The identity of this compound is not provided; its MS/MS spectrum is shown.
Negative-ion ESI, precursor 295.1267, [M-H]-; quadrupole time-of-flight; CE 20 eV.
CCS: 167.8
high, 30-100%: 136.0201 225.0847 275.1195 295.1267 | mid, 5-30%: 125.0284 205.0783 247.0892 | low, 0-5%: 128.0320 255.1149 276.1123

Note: [M-H]- assumed; M = 295.1267 + 1.0073 = 296.1340 Da.
Taking C15H18F2N2O2 from the 25 candidates at 10 ppm (+1.2 ppm error, RDBE 7).
Interpretation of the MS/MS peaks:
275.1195 C15H16FN2O2-, loss of hydrogen fluoride (FH)
247.0892 C13H12FN2O2-, loss of C2H5F
225.0847 C11H11F2N2O-, loss of C4H6O
205.0783 C11H10FN2O-, loss of C4H7FO
136.0201 C7H3FNO-, loss of C8H14FNO
Fragment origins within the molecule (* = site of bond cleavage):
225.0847 *N1CCCC1C(=O)Nc1ccc(F)cc1F
In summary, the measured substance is N(C(=O)C1CCCN1C(=O)C(C)C)c1ccc(F)cc1F, of composition C15H18F2N2O2.
